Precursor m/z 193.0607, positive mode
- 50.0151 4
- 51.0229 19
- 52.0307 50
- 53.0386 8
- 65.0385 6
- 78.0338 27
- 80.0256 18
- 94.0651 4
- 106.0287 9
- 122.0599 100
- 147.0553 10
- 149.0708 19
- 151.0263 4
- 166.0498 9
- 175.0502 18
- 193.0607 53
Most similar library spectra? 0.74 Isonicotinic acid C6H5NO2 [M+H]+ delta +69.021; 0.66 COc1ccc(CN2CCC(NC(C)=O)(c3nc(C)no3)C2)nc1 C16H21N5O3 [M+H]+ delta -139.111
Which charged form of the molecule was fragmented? [M+H]+
Anyone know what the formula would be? C9H8N2O3
Assign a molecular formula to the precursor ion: C9H9N2O3+
Exercise: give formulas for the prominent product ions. 175.0502 C9H7N2O2+, 149.0708 C8H9N2O+, 147.0553 C8H7N2O+
Functional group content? carboxylic acid, methoxy, pyridine, pyrazole
What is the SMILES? COc1ccc2c(C(=O)O)cnn2c1
MS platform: Orbitrap ID-X, MSn scans merged into one pseudo-MS2
Energy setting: NCE 20/30/40/60 merged
